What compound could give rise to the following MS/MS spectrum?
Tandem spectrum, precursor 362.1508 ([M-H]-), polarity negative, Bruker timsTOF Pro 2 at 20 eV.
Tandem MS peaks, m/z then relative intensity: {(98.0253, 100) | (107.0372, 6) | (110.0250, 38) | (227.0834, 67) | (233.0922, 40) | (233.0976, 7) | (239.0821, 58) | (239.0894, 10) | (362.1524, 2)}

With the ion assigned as [M-H]-, the free molecule has mass 362.1508 + 1.0073 = 363.1581.
A 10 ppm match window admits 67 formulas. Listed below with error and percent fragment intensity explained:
C11H19F2N9O3 +0.5 ppm, 100%
C21H21N3O3 -0.6 ppm, 100%
C12H23FN7O3P -0.9 ppm, 100%
C15H22N7O2P +2.2 ppm, 100%
C14H18FN9O2 +3.7 ppm, 100%
Result: C21H21N3O3 (-0.6 ppm, RDBE 13). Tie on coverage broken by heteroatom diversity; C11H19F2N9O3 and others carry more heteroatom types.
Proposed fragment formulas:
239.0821 C14H11N2O2-, loss of C7H9NO
233.0922 C12H13N2O3-, loss of C9H7N
227.0834 C13H11N2O2-, loss of C8H9NO
110.0250 C5H4NO2-, loss of C16H16N2O
107.0372 C6H5NO-, loss of C15H15N2O2
98.0253 C4H4NO2-, loss of C17H16N2O
Fragments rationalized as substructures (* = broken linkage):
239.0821 *CC(CC(*)=O)C(=O)NCc1cc2ccccc2[nH]1
233.0922 *NC(=O)C1CC(=O)N(c2ccccc2OC)C1
227.0834 *C(=O)CC(*)C(=O)NCc1cc2ccccc2[nH]1
110.0250 *C(=O)C1CC(=O)N(*)C1
Taken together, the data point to N-[(1H-indol-2-yl)methyl]-1-(2-methoxyphenyl)-5-oxopyrrolidine-3-carboxamide (C21H21N3O3; COc1ccccc1N1CC(C(=O)NCc2cc3ccccc3[nH]2)CC1=O).
